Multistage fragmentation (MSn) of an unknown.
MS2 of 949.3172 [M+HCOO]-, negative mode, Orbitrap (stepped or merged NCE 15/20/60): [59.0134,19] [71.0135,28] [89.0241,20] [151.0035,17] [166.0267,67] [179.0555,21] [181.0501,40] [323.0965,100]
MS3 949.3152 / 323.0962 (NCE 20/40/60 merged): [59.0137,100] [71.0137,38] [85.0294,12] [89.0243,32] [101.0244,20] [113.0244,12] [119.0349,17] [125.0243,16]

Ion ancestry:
C41H57O25-, minus C29H38O15 gives C12H19O10-
{"formula": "C40H56O23", "class": "Lignans, neolignans and related compounds / Lignan glycosides", "smiles": "COc1cc(C2OCC3C(c4cc(OC)c(OC5OC(COC6OC(CO)C(O)C(O)C6O)C(O)C(O)C5O)c(OC)c4)OCC23)cc(OC)c1OC1OC(CO)C(O)C(O)C1O"}
